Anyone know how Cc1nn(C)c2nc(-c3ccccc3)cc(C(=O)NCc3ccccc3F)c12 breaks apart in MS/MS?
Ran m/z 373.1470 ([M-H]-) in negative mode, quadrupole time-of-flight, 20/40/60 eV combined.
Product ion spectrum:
x = { 102.035,150.036,177.058,178.067,207.081,222.104,353.142,373.148 };
y = { 10.5,9.3,2.0,2.7,28.5,100.0,45.9,84.7 };
assignment = ["C7H4N-","C8H5FNO-","","","","C14H12N3-","C22H17N4O-","C22H18FN4O-"]
